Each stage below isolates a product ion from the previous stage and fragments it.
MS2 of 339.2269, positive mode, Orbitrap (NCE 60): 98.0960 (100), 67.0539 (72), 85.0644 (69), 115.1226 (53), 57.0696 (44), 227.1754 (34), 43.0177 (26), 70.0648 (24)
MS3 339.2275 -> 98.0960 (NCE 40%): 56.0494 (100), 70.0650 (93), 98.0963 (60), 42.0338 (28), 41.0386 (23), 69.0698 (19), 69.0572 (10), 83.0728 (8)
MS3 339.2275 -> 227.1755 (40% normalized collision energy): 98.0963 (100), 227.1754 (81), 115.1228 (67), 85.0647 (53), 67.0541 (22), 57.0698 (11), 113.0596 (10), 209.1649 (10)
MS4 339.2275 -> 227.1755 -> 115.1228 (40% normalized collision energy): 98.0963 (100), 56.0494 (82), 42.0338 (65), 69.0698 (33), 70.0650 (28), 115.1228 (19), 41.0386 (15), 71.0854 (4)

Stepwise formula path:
C18H31N2O4+ -(C12H19NO4)-> C6H12N+
C18H31N2O4+ -(C6H8O2)-> C12H23N2O2+ -(C6H8O2)-> C6H15N2+
Adduct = [M+H]+
Formula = C18H30N2O4
Smiles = CC1(CNC(=O)C2CCCOC2)CCN(C(=O)C2CCCOC2)C1
